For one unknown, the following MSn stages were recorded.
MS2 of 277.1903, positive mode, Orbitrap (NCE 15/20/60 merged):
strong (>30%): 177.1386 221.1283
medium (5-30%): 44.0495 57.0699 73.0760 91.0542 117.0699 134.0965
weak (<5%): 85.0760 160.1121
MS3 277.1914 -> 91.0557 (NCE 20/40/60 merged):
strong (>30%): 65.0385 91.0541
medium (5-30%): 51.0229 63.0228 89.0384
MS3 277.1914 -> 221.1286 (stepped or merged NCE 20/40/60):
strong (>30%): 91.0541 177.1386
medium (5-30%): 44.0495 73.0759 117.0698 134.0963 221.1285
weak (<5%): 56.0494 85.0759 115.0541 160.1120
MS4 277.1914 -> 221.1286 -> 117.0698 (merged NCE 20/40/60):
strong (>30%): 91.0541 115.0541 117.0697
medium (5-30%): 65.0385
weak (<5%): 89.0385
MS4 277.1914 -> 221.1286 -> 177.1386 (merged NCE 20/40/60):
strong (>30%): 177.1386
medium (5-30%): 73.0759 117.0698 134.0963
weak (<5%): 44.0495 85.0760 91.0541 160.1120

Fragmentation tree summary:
C16H25N2O2+ -(C4H8)-> C12H17N2O2+ -(C3H8N2O2)-> C9H9+
C16H25N2O2+ -(C4H8)-> C12H17N2O2+ -(CO2)-> C11H17N2+
adduct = [M+H]+
formula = C16H24N2O2
smiles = C1(Cc2ccccc2)CNCCN1C(=O)OC(C)(C)C
name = (S)-1-Boc-2-benzylpiperazine
